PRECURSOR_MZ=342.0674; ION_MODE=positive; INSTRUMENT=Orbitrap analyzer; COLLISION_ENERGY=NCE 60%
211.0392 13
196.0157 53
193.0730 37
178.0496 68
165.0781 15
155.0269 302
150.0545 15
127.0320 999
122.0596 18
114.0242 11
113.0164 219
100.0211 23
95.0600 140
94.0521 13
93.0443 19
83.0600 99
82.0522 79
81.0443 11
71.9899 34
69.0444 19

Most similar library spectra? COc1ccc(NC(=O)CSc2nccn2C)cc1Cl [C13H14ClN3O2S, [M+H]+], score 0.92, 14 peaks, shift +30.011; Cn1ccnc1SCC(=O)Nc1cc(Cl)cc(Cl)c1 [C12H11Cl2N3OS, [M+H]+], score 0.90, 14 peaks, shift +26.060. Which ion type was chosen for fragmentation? [M+H]+. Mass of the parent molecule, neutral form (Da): 341.0601. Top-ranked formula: C14H16ClN3O3S. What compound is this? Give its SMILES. COc1cc(OC)c(NC(=O)CSc2nccn2C)cc1Cl. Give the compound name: N-(5-chloro-2,4-dimethoxyphenyl)-2-[(1-methyl-1H-imidazol-2-yl)sulfanyl]acetamide.
